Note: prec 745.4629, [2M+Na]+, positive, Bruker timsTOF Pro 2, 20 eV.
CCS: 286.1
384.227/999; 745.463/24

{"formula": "C20H31N3O3"}
